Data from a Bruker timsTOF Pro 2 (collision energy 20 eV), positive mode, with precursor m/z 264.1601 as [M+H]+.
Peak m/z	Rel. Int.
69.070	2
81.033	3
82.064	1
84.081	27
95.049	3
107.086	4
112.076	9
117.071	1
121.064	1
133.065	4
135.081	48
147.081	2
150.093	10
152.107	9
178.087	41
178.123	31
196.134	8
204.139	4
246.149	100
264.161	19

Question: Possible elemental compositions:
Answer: C15H21NO3 (+2.6 ppm), C13H23F2NS (+3.4 ppm), C13H18FN5 (-6.8 ppm); 8 CHNOPSFCl formulas within 10 ppm
Question: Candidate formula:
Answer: C15H21NO3
Question: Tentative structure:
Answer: O=C(CC1(O)CCC1)N1CCCCC1c1ccco1
